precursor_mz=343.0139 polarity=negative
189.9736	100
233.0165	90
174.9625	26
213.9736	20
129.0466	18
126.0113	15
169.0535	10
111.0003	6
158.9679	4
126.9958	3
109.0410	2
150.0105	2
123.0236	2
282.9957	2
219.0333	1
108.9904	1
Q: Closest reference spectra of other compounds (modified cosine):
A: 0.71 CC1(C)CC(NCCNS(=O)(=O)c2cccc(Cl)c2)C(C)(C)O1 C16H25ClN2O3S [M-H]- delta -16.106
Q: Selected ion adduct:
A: [M-H]-
Q: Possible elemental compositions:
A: C8H15F3O7S2 (+0.1 ppm), C11H12ClF3N2O3S (+0.7 ppm), C14H5F5N2O3 (-2.5 ppm), C15H9F4O3P (-4.0 ppm), C10H7F2N6O4P (-6.6 ppm); 140 CHNOPSFCl formulas within 10 ppm
Q: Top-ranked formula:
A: C11H12ClF3N2O3S
Q: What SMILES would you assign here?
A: O=C(CC(F)(F)F)NCCNS(=O)(=O)c1cccc(Cl)c1
Q: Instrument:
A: Bruker timsTOF Pro 2
Q: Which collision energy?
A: 40 eV
Q: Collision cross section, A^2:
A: 170.9
